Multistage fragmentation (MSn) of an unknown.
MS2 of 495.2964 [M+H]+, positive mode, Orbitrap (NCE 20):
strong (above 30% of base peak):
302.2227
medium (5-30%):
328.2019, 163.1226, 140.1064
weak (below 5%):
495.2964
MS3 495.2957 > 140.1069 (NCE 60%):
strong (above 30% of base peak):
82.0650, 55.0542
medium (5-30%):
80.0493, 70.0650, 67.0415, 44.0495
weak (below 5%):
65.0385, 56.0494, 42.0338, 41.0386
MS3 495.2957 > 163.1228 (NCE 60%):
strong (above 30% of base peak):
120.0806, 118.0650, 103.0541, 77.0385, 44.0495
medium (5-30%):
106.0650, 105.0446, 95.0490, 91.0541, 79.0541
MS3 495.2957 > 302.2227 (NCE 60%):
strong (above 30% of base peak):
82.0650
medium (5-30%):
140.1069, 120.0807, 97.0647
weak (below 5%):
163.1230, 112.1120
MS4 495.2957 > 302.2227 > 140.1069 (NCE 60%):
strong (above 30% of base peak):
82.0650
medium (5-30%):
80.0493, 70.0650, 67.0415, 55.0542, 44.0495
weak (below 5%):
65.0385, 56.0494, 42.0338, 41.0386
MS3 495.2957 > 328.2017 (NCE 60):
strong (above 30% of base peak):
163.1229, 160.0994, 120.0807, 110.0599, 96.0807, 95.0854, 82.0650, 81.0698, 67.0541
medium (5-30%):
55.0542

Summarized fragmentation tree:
C28H39N4O4+ -(C20H25N3O3)-> C8H14NO+
C28H39N4O4+ -(C18H24N2O4)-> C10H15N2+
C28H39N4O4+ -(C10H11NO3)-> C18H28N3O+ -(C10H14N2)-> C8H14NO+
C28H39N4O4+ -(C9H13NO2)-> C19H26N3O2+
Formula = C28H38N4O4
Smiles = C1CC(C(C)C(=O)N2CCN(c3ccccc3)CC2)CCN1C(=O)c1[nH]c(C)c(C(=O)OCC)c1C
